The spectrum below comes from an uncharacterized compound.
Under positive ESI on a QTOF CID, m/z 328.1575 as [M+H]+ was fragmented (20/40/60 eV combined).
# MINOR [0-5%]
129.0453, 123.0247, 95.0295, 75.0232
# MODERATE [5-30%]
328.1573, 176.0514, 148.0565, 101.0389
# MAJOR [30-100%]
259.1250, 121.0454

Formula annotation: C17H18FN5O. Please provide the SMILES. c1(-c2nc(CN3CCCC3Cn3cncn3)co2)ccc(F)cc1.
